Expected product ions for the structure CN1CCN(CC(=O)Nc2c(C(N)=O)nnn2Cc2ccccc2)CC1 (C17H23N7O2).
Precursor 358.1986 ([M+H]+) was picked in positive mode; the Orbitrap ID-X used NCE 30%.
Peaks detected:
113.1073|100;91.0542|63;97.0760|30;230.0925|22;98.0838|22;70.0650|18;341.1719|13;111.0916|8;101.1073|8;358.1982|6;313.1660|5;187.0867|4
